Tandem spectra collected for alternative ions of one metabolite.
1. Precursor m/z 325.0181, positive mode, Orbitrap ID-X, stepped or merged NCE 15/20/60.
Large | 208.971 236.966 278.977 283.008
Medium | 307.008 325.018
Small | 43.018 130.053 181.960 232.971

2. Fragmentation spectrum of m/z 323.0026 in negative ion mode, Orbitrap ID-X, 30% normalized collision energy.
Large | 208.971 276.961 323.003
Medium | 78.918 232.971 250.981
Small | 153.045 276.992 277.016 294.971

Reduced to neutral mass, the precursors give 324.0108 from 325.0181 as [M+H]+; 324.0099 from 323.0026 as [M-H]-.
{"formula": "C13H13BrN2O3", "fragments": "from the [M-H]- precursor, 276.961 C11H6BrN2O2-; 250.981 C10H8BrN2O-; 232.971 C10H6BrN2-; 208.971 C8H6BrN2-; 78.918 Br-", "smiles": "CCOC(=O)c1[nH]c2ccc(Br)cc2c1NC(C)=O"}
